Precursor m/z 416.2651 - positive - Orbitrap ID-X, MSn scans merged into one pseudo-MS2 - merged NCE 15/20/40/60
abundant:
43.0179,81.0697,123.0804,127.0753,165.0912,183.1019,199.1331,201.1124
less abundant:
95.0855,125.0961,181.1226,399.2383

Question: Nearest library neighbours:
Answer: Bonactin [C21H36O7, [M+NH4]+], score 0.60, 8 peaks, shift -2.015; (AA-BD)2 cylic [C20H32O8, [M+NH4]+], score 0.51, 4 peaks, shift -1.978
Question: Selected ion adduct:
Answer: [M+NH4]+
Question: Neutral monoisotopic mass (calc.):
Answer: 398.2305
Question: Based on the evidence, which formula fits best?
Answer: C21H34O7
Question: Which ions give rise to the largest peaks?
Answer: 201.1124 C10H17O4+, 199.1331 C11H19O3+, 183.1019 C10H15O3+, 165.0912 C10H13O2+, 127.0753 C7H11O2+, 123.0804 C8H11O+, 81.0697 C6H9+, 43.0179 C2H3O+
Question: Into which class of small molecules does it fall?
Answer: Organic acids and derivatives > Carboxylic acids and derivatives > Dicarboxylic acids and derivatives
Question: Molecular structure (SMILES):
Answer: CCC(CC1CCC(C(C)C(=O)O)O1)OC(=O)C(C)C1CCC(CC(C)=O)O1
